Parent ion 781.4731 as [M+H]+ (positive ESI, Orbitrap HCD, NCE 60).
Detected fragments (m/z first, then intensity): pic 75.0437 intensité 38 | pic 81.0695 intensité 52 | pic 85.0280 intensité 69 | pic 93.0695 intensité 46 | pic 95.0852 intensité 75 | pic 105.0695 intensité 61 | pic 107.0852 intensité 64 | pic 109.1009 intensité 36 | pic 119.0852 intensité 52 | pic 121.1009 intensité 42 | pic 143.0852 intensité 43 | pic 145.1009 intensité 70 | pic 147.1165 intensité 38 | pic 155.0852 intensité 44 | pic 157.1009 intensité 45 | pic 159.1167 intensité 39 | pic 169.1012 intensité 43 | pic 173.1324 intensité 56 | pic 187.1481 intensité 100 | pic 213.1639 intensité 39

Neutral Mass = 780.4660
Precursor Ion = C42H69O13+
Fragments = 187.1481 C14H19+, 145.1009 C11H13+, 95.0852 C7H11+
Formula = C42H68O13
Rdbe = 9
Class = Lipids and lipid-like molecules / Prenol lipids
Np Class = Terpenoids > Triterpenoids
Groups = alcohol; glycoside
Smiles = CC1OC(OC2CCC3(C)C(CCC4(C)C3C=CC3=C5CC(C)(C)CCC5(CO)C(O)CC34C)C2(C)CO)C(O)C(OC2OC(CO)C(O)C(O)C2O)C1O
Name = saikosaponin B
Main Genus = Bupleurum
